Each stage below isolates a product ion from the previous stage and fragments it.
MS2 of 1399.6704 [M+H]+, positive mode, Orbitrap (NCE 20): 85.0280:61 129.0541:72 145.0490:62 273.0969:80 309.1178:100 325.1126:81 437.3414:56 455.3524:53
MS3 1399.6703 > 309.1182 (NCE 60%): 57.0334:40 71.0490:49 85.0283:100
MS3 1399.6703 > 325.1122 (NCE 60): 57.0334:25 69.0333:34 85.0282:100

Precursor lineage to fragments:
C65H107O32+ -(C53H86O23)-> C12H21O9+
C65H107O32+ -(C53H86O22)-> C12H21O10+
{"formula": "C65H106O32", "class": "Lipids and lipid-like molecules > Prenol lipids", "name": "Macranthoidin B", "smiles": "CC1OC(OC2C(OC3CCC4(C)C(CCC5(C)C4CC=C4C6CC(C)(C)CCC6(C(=O)OC6OC(COC7OC(CO)C(O)C(O)C7O)C(O)C(O)C6O)CCC45C)C3(C)CO)OCC(O)C2O)C(O)C(OC2OC(CO)C(OC3OC(CO)C(O)C(O)C3O)C(O)C2O)C1O"}
